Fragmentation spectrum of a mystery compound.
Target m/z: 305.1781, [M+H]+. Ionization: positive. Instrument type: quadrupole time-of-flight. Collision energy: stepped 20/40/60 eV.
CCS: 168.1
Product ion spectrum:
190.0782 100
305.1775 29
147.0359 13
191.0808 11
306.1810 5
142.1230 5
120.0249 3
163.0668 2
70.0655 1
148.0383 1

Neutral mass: 304.1699
Ion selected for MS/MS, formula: C16H22FN4O+
Key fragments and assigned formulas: 190.0782 C10H9FN3+, 147.0359 C8H4FN2+, 142.1230 C8H16NO+
Which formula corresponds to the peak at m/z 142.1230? C8H16NO+
Mass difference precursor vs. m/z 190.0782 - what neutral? C6H13NO
Identify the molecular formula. C16H21FN4O
Degrees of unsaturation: 8
What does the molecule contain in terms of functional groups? tertiary amine; benzene ring; morpholine; pyrimidine; aryl fluoride
What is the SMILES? CC1(C)COCCN1CCNc1ncnc2ccc(F)cc12
